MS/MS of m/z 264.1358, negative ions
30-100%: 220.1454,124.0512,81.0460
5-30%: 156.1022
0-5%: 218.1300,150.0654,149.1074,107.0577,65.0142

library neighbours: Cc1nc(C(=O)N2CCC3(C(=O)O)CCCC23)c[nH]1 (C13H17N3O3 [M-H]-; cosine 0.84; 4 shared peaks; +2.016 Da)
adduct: [M-H]-
formula: C13H19N3O3
fragments: 220.1454 C12H18N3O-; 156.1022 C8H14NO2-; 150.0654 C7H8N3O-; 124.0512 C5H6N3O-; 81.0460 C4H5N2-
groups: carboxylic acid, amide, pyrrolidine, pyrazole
smiles: Cc1cc(C(=O)N2CCC(C(=O)O)(C(C)C)C2)n[nH]1
instrument: Bruker timsTOF Pro 2
collision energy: 40 eV
ccs: 162.0
